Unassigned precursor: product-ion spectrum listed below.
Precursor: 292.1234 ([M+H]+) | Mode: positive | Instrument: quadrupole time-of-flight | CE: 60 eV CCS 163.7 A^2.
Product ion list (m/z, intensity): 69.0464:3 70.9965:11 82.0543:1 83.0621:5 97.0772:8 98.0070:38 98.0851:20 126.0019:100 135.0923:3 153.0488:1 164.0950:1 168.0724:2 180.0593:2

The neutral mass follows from [M+H]+ as 292.1234 - 1.0073 = 291.1161 Da.
26 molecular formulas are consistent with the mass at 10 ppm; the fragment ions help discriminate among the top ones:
C10H18FN5O2S -1.4 ppm, 100%
C13H17N5OS +2.6 ppm, 100%
C11H22N3O2PS -3.1 ppm, 100%
Both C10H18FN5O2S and C13H17N5OS rationalize the MS/MS pattern to the same extent, and the correct formula is C13H17N5OS (+2.6 ppm, RDBE 8).
MS2 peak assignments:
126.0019 C5H4NOS+, loss of C8H14N4
98.0851 C5H10N2+, loss of C8H8N3OS
98.0070 C4H4NS+, loss of C9H14N4O
97.0772 C5H9N2+, loss of C8H9N3OS
83.0621 C4H7N2+, loss of C9H11N3OS
Putative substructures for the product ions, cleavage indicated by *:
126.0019 *C(=O)c1scnc1C
98.0851 *C1CN(*)CCN1C
98.0070 *c1scnc1C
97.0772 *C1CN(*)CCN1C
Spectrum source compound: Cc1ncsc1C(=O)N1CCN(C)C(c2ncc[nH]2)C1, C13H17N5OS.
